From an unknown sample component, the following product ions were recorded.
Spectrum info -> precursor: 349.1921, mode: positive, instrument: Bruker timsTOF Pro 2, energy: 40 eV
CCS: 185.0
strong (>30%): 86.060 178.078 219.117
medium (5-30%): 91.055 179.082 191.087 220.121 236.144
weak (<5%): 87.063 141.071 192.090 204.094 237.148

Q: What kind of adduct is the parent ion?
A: [M+H]+
Q: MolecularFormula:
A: C22H24N2O2
Q: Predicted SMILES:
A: O=C(NCC1CC2c3ccccc3C1c1ccccc12)C1COCCN1
